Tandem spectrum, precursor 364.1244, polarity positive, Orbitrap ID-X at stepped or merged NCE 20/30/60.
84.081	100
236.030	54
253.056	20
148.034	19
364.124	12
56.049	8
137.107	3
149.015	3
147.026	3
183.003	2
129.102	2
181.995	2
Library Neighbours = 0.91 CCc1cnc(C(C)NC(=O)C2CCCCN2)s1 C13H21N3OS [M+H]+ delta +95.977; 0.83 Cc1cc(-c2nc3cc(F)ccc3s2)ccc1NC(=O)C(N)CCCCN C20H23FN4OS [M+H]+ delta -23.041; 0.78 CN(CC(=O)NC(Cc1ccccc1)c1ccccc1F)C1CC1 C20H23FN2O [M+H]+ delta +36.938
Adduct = [M+H]+
Formula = C18H22ClN3OS
Fragments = 253.056 C12H14ClN2S+; 236.030 C12H11ClNS+; 137.107 C8H13N2+; 84.081 C5H10N+; 56.049 C3H6N+
Groups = amide; secondary amine; benzene ring; piperidine; thiazole; aryl chloride
Smiles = Cc1sc(C(C)NC(=O)C2CCCCN2)nc1-c1ccc(Cl)cc1
